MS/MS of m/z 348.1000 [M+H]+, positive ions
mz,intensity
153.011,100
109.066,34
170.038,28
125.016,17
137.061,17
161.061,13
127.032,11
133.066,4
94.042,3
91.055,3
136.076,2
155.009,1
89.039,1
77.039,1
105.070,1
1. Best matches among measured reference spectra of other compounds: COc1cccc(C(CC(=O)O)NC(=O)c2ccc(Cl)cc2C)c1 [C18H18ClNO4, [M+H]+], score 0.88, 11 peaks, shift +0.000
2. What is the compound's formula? C18H18ClNO4
3. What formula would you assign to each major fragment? 170.038 C8H9ClNO+, 153.011 C8H6ClO+, 137.061 C8H9O2+, 125.016 C7H6Cl+, 109.066 C7H9O+
4. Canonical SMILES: COc1cccc(C(CC(=O)O)NC(=O)c2cccc(C)c2Cl)c1
5. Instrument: Bruker timsTOF Pro 2
6. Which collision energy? 40 eV
7. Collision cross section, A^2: 180.0
